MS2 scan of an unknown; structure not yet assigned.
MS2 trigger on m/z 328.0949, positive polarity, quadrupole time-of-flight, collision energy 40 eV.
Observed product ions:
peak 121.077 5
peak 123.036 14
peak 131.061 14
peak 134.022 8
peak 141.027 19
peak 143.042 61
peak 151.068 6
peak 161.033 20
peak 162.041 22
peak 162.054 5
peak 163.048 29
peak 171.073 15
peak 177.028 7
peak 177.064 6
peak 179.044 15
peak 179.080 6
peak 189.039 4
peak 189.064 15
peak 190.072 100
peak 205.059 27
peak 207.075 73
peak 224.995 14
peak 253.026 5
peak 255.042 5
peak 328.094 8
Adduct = [M+H]+
Formula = C11H16F3N3O3S
Groups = alcohol, aniline nitrogen, sulfonamide, pyridine, trifluoromethyl
Smiles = c1nc(NCC)c(C(F)(F)F)cc1S(=O)(=O)N(C)CCO
